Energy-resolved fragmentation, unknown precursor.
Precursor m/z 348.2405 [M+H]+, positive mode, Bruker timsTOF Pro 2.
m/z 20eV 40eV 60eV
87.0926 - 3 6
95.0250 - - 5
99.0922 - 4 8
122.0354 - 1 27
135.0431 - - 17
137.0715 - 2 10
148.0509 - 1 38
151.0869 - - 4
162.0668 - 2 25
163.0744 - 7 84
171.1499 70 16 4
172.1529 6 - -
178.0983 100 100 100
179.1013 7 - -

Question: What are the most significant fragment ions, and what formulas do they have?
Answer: 178.0983 C9H12N3O+; 171.1499 C9H19N2O+; 162.0668 C8H8N3O+; 148.0509 C7H6N3O+; 137.0715 C7H9N2O+; 122.0354 C5H4N3O+
Question: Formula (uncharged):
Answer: C18H29N5O2
Question: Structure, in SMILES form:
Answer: CC(C)(C)c1ncc(NC(=O)N2CCN(C3CCOCC3)CC2)cn1
